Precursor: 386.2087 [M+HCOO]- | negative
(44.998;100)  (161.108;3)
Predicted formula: C20H27N3O2. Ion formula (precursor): C21H28N3O4-. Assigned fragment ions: 161.108 C10H13N2-. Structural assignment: O=C(Nc1ccccc1N1CCCC1)NC1C2CCOC2C12CCC2. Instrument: Orbitrap ID-X. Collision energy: NCE 60.
